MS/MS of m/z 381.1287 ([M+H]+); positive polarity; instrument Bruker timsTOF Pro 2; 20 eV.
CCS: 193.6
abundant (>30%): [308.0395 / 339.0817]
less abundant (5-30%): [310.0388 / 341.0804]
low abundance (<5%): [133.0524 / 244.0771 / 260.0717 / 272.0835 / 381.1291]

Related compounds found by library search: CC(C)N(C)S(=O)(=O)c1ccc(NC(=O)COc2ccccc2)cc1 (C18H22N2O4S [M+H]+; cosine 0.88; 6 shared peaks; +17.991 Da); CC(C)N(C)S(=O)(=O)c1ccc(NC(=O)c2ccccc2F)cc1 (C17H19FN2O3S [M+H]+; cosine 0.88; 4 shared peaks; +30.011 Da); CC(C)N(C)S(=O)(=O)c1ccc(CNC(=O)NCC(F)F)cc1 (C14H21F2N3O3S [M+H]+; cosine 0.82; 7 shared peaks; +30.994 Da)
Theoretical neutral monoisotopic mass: 380.1206
Formulas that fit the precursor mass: C18H21FN2O4S (+2.1 ppm), C11H16ClF3N10 (+3.7 ppm), C13H26ClFO9 (-9.2 ppm); 144 CHNOPSFCl formulas within 10 ppm
Which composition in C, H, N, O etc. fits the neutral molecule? C18H21FN2O4S
Annotate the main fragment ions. 339.0817 C15H16FN2O4S+, 308.0395 C14H11FNO4S+, 244.0771 C14H11FNO2+
What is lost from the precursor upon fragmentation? C3H6 (propene) to 339.0817
Annotated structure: CC(C)N(C)S(=O)(=O)c1ccc(NC(=O)COc2ccccc2F)cc1
